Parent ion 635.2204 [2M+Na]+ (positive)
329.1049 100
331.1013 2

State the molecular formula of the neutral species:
C14H18N4O2S
What's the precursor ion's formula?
C28H36N8NaO4S2+
Instrument:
Bruker timsTOF Pro 2
CE:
40 eV
CCS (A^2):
248.2
